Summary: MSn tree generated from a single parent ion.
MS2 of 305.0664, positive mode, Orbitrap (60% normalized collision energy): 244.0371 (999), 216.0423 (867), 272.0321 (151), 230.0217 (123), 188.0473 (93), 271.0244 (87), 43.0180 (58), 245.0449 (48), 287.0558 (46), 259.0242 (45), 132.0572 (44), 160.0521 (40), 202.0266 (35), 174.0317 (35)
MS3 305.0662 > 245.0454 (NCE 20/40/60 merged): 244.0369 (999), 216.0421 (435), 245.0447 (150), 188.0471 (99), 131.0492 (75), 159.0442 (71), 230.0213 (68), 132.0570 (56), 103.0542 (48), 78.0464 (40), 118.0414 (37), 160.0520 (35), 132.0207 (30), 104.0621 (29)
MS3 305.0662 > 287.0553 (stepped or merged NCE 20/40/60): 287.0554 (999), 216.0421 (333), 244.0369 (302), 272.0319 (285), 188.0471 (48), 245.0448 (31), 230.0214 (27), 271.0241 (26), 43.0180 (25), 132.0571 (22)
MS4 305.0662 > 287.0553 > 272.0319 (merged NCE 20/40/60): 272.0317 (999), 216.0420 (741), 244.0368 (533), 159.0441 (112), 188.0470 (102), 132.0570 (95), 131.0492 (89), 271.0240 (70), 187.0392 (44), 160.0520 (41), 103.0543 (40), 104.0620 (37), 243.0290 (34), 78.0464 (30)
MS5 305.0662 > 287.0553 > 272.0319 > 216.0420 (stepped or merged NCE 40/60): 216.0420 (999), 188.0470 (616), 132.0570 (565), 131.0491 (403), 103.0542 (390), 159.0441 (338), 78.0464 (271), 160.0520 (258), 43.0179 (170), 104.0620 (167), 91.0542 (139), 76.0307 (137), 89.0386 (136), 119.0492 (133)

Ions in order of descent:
C15H13O7+ -(C2H4O2)-> C13H9O5+
C15H13O7+ -(H2O)-> C15H11O6+ -(CH3)-> C14H8O6+ -(C2O2)-> C12H8O4+
- Give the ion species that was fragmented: [M+H]+
- Molecular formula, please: C15H12O7
- Any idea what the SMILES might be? O(C)c1cc2oc3c(c(=O)c2c(C(=O)O)c1O)COC(C)=C3
